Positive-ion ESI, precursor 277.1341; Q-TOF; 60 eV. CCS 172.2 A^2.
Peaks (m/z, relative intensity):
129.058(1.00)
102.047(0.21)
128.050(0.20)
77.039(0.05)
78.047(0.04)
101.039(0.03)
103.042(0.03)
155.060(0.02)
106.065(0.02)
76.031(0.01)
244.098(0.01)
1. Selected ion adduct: [M+H]+
2. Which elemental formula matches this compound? C18H16N2O
3. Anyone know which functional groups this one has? amide, benzene ring, pyridine
4. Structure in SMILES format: Cc1ccc(C)c(NC(=O)c2ccc3ncccc3c2)c1
